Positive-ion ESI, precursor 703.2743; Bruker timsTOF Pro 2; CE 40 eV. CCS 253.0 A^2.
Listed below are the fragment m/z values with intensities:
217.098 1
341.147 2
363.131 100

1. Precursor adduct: [2M+Na]+
2. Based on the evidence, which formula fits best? C19H20N2O4
3. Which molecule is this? N-[2-(4-methoxyphenoxy)ethyl]-2-oxo-1,2,3,4-tetrahydroquinoline-4-carboxamide
4. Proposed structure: COc1ccc(OCCNC(=O)C2CC(=O)Nc3ccccc32)cc1
